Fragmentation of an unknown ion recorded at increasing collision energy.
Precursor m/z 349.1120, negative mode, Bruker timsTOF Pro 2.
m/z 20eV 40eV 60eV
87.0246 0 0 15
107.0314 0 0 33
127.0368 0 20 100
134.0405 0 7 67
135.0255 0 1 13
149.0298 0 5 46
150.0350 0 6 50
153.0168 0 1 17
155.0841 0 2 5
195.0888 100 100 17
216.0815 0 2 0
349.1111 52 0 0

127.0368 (C7H5F2-) becomes the base peak at high energy, while 195.0888 (C8H11N4O2-) holds that role at low energy.
Give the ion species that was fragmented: [M-H]-
Key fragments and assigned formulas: 195.0888 C8H11N4O2-; 153.0168 C8H3F2O-; 135.0255 C8H4FO-; 134.0405 C8H5FN-; 127.0368 C7H5F2-; 87.0246 C7H3-
Chemical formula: C16H16F2N4O3
Proposed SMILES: c1cc(F)cc(F)c1CC(=O)N1CC2COCC2(c2nnc(N)o2)C1
